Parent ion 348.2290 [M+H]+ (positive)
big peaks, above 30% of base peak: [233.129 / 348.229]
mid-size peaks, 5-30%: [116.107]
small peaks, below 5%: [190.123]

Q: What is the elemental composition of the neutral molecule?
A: C19H29N3O3
Q: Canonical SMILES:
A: C1CN(c2ccccc2OC)CCC1NC(=O)N1CCCC(CO)C1
Q: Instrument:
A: Bruker timsTOF Pro 2
Q: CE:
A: 20 eV
Q: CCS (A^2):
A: 184.7
